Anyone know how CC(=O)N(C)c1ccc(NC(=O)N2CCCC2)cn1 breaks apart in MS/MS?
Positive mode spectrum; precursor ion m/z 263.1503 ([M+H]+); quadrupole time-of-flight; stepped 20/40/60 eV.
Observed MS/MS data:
72.0808 6 C4H10N+
80.0368 9 C4H4N2+
107.0481 5
109.0397 3
119.0243 3 C6H3N2O+
135.0432 43
148.0509 5 C7H6N3O+
150.0668 98 C7H8N3O+
192.0774 100 C9H10N3O2+
221.1403 5 C11H17N4O+
263.1505 28 C13H19N4O2+
Collision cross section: 161.9
